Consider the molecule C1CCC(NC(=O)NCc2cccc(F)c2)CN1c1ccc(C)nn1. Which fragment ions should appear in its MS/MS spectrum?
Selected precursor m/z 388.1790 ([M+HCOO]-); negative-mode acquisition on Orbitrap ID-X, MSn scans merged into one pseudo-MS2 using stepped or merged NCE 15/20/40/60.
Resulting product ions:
44.998 : 100 | 342.174 : 11 C18H21FN5O- | 388.179 : 3 | 191.130 : 3 C10H15N4-
